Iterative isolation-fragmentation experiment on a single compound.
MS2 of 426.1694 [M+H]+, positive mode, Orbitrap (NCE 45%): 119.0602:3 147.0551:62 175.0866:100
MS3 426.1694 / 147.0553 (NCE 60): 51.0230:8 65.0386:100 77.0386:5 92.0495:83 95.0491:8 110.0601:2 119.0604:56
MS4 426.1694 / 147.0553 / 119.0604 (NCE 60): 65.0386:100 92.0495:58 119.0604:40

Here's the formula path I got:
C22H25ClN5O2+, minus C14H18ClN3O gives C8H7N2O+, minus CO gives C7H7N2+
- State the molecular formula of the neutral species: C22H24ClN5O2
- Proposed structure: O=c1[nH]c2ccccc2n1CCCN1CCC(n2c(=O)[nH]c3cc(Cl)ccc32)CC1
- Name: domperidone
